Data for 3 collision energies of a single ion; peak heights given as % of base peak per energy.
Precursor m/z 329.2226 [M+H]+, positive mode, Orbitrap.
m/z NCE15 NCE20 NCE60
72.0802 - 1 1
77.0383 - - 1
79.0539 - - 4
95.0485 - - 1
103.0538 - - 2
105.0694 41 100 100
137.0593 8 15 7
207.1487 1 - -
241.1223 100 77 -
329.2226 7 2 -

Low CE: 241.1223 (C16H17O2+) most intense. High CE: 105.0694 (C8H9+) most intense.
Top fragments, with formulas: 241.1223 C16H17O2+, 137.0593 C8H9O2+, 105.0694 C8H9+
What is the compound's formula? C20H28N2O2
Write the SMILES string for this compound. COc1cc(CNCCN(C)C)ccc1OCCc1ccccc1
